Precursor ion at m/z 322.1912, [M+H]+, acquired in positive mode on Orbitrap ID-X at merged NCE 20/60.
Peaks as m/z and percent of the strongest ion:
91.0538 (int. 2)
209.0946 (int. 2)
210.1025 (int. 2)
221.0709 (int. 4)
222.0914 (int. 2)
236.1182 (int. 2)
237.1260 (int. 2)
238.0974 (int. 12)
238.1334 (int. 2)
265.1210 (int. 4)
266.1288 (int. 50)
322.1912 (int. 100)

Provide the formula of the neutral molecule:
C20H23N3O
Report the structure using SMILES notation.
CCCCOc1ccc(-c2c(C#N)c(N)nc3c2CCCC3)cc1
